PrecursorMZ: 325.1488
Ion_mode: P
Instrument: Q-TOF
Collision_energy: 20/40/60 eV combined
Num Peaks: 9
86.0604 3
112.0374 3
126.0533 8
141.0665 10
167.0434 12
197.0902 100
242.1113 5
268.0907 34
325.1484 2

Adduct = [M+H]+
Formula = C12H19F3N4O3
Groups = amide; imide; tertiary amine; urea; trifluoromethyl
Smiles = CN(C)C(=O)CN(CC(=O)NC(=O)NC1CC1)CC(F)(F)F
